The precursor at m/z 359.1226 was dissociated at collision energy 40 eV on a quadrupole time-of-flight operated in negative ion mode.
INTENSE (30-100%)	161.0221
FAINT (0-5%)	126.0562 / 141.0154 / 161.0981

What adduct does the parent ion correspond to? [M-H]-. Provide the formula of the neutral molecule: C16H19F3N2O4. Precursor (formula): C16H18F3N2O4-. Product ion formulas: 161.0221 C7H4F3O-. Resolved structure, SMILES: O=C(CN1CCCC1C(=O)O)NCCOc1ccc(C(F)(F)F)cc1.
